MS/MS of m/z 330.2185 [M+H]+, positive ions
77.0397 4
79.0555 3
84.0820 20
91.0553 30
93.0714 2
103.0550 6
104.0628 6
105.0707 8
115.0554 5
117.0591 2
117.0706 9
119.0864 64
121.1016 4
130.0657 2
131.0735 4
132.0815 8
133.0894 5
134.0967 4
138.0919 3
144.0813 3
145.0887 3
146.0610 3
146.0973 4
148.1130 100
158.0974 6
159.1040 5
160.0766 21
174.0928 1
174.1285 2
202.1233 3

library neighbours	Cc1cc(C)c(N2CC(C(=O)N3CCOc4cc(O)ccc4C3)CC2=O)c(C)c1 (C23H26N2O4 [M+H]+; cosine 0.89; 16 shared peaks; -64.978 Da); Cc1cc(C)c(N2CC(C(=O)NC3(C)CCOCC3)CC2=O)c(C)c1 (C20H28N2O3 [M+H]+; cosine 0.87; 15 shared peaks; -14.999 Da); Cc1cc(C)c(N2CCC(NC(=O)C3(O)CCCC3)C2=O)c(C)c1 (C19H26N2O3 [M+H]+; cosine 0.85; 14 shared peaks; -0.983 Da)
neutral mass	329.2103
candidate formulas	C19H27N3O2 (+2.7 ppm), C9H28FN9OS (-2.8 ppm), C16H31ClF3N (+4.6 ppm), C16H31N3O2S (-7.5 ppm); 19 CHNOPSFCl formulas within 10 ppm
formula	C19H27N3O2
fragments	160.0766 C10H10NO+, 158.0974 C11H12N+, 148.1130 C10H14N+, 132.0815 C9H10N+, 119.0864 C9H11+, 117.0706 C9H9+, 105.0707 C8H9+, 84.0820 C5H10N+
smiles	Cc1cc(C)c(N2CC(C(=O)N3CCCC(N)C3)CC2=O)c(C)c1
instrument	Bruker timsTOF Pro 2
collision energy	60 eV
ccs	181.7
